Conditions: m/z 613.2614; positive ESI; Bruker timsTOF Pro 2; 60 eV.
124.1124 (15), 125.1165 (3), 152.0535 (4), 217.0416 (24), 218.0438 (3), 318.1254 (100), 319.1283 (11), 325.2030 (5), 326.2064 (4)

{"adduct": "[2M+Na]+", "formula": "C14H21N3O2S", "fragments": "152.0535 C8H10NS+", "groups": "urea; morpholine; thiazole", "smiles": "C1CN(C(=O)NC(c2ncc(C)s2)C2CC2)C(C)CO1"}
